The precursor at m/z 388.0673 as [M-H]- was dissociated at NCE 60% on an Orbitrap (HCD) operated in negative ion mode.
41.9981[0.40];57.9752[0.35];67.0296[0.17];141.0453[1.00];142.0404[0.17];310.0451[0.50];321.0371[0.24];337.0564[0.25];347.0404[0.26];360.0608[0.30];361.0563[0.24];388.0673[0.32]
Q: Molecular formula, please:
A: C20H12FN5OS
Q: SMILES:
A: O=c1[nH]c(-c2ccnc(-n3cccn3)c2)nc2cc(-c3ccc(F)cc3)sc12
